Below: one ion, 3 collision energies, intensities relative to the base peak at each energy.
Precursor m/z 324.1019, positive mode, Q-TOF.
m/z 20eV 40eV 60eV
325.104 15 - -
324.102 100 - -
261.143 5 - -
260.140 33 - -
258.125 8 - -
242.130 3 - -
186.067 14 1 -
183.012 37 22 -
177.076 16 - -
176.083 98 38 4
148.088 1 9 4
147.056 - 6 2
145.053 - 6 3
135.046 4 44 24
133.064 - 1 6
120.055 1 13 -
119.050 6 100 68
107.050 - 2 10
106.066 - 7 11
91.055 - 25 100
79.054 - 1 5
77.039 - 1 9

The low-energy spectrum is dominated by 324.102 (C14H18N3O4S+), the high-energy spectrum by 91.055 (C7H7+).
What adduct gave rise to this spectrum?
[M+H]+
Major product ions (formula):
183.012 C8H7O3S+, 119.050 C8H7O+, 107.050 C7H7O+, 91.055 C7H7+
Anyone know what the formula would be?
C14H17N3O4S
Annotated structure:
CC(C)(C)c1nc(NS(=O)(=O)c2ccc3c(c2)CCO3)no1
